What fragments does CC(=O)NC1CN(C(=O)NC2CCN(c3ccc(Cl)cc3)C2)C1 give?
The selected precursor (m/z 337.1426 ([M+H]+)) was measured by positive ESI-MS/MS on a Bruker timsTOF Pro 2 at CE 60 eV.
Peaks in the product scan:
99.0561;9 C4H7N2O+
111.0005;82 C6H4Cl+
115.0876;14 C5H11N2O+
117.0582;27 C8H7N+
130.0669;17 C9H8N+
138.0116;100 C7H5ClN+
139.0069;8
140.0272;10 C7H7ClN+
141.0669;12 C6H9N2O2+
143.0741;19 C10H9N+
144.0811;13 C10H10N+
152.0269;6 C8H7ClN+
164.0266;4 C9H7ClN+
178.0427;29 C10H9ClN+
180.0584;67 C10H11ClN+
CCS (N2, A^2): 179.2
